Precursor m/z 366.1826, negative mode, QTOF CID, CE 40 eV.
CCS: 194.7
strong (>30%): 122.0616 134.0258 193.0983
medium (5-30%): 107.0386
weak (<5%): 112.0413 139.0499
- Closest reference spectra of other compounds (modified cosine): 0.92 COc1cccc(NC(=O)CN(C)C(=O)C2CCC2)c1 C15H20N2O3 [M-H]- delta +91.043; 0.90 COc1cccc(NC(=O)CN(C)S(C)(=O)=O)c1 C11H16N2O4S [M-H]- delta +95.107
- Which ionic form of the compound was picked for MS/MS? [M-H]-
- Which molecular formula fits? C21H25N3O3
- For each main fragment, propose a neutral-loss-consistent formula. 193.0983 C10H13N2O2-, 134.0258 C7H4NO2-, 122.0616 C7H8NO-
- Loss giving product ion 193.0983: C11H11NO
- How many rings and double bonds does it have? 11
- What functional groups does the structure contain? amide, methoxy, tertiary amine, benzene ring
- Write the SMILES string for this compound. COc1cccc(NC(=O)CN(C)C(=O)CN2CCc3ccccc3C2)c1
- Identity: N-(3-methoxyphenyl)-2-[N-methyl-2-(1,2,3,4-tetrahydroisoquinolin-2-yl)acetamido]acetamide
